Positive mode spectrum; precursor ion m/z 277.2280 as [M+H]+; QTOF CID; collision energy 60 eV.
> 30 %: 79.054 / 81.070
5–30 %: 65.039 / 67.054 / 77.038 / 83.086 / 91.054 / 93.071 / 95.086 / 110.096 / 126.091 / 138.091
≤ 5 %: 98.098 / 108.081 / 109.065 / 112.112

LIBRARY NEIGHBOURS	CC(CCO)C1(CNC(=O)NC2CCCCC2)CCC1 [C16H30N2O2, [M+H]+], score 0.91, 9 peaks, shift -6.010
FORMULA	C17H28N2O
RDBE	5
SMILES	O=C(NC1CC1)C1CCCC(NCC2CC=CCC2)C1
